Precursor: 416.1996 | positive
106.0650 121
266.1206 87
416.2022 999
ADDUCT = [M+H]+
CANDIDATE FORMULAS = C22H29N3O3S (-1.5 ppm), C19H30FN3O4S (-4.3 ppm), C18H31ClN5O2P (+4.7 ppm); 51 CHNOPSFCl formulas within 5 ppm
FORMULA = C22H29N3O3S
FRAGMENTS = 266.1206 C14H20NO2S+; 106.0650 C7H8N+
SMILES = Cc1cc(C)c(S(=O)(=O)N2CCC(C(=O)NCc3ccc(C)nc3)CC2)c(C)c1
INSTRUMENT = Orbitrap ID-X
COLLISION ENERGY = NCE 20
